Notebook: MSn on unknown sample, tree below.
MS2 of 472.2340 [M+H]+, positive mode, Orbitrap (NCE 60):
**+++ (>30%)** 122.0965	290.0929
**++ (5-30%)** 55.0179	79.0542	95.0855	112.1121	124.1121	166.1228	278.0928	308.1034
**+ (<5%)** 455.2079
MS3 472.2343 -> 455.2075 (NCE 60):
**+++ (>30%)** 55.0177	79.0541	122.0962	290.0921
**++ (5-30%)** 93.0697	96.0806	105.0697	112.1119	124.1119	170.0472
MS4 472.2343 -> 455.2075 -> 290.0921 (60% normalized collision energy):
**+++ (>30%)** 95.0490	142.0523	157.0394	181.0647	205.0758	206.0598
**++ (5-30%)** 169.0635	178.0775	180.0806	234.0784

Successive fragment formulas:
C27H30N5O3+ -(H3N)-> C27H27N4O3+ -(C10H15NO)-> C17H12N3O2+
- Give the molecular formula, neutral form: C27H29N5O3
- Proposed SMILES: C=CC(=O)N1CCC(C2CCNc3c(C(N)=O)c(-c4ccc(Oc5ccccc5)cc4)nn32)CC1
- Known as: Zanubrutinib
